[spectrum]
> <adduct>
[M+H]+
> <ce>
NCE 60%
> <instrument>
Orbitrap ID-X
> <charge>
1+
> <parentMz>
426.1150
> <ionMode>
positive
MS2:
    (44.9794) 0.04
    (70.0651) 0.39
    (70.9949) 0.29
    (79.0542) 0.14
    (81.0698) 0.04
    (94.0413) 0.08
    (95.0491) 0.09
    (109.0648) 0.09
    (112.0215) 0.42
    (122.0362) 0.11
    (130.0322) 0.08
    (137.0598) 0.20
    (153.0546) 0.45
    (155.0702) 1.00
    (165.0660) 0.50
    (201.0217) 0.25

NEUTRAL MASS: 425.1079
DIAGNOSTIC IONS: 70.0651 = pyrrolinium (proline/pyrrolidine immonium)
FORMULA: C18H23N3O5S2
GROUPS: amide; methoxy; sulfonamide; benzene ring; pyrrolidine; thiazole
SMILES: COc1ccc(S(=O)(=O)N2CCCC2C(=O)NCc2csc(C)n2)cc1OC
NAME: 1-[(3,4-DIMETHOXYPHENYL)SULFONYL]-N-[(2-METHYL-1,3-THIAZOL-4-YL)METHYL]PROLINAMIDE
